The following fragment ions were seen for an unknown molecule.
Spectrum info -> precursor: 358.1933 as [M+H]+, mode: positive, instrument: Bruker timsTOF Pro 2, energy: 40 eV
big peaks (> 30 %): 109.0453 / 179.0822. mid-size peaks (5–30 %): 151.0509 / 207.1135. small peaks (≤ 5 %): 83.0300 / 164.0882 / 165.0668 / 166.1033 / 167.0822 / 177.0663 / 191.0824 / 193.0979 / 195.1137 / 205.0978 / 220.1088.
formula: C20H24FN3O2
smiles: CCOC(=O)c1ccc(N2CCCN(Cc3ccc(F)cc3)CC2)nc1
